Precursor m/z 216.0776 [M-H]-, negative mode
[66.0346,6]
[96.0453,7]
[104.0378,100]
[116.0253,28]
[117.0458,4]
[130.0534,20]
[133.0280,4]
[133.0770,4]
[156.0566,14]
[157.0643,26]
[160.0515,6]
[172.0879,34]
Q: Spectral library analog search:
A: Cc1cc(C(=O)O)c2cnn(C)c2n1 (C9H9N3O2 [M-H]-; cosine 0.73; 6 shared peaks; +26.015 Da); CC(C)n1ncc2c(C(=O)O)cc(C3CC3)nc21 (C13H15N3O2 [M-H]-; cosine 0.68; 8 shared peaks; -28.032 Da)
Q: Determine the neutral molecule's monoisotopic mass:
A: 217.0851
Q: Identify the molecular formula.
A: C11H11N3O2
Q: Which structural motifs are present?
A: carboxylic acid, pyridine, pyrazole
Q: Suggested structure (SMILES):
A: n1(C)ncc2c(C(=O)O)cc(C3CC3)nc21
Q: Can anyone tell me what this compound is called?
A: 6-cyclopropyl-1-methyl-1H-pyrazolo[3,4-b]pyridine-4-carboxylic acid
Q: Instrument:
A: Orbitrap ID-X
Q: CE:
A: NCE 60
